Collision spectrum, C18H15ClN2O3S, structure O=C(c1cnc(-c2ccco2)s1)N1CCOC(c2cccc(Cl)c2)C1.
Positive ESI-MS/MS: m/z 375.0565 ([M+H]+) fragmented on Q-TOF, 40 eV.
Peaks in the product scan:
94.029 4 C5H4NO+
110.991 12
122.006 2 C6H4NS+
124.022 8 C6H6NS+
125.016 6 C7H6Cl+
150.001 14 C7H4NOS+
152.017 12 C7H6NOS+
177.997 28 C8H4NO2S+
180.013 11 C8H6NO2S+
192.059 2 C11H11ClN+
196.053 2 C10H11ClNO+
274.009 4 C14H9ClNOS+
347.063 24 C17H16ClN2O2S+
375.058 100 C18H16ClN2O3S+
Ion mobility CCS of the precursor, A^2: 186.5
